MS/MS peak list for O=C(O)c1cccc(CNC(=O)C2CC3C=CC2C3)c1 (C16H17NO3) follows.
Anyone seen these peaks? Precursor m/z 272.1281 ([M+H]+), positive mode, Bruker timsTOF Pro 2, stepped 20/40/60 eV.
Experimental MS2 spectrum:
Large [over 30%] | 135.045 [C8H7O2+]	188.071 [C11H10NO2+]	206.082 [C11H12NO3+]	272.129 [C16H18NO3+]
Medium [5 to 30%] | 77.039 [C6H5+]	79.054 [C6H7+]	89.039 [C7H5+]	91.054 [C7H7+]	106.065 [C7H8N+]	107.049 [C7H7O+]
Small [up to 5%] | 115.054	134.061 [C8H8NO+]	254.119 [C16H16NO2+]
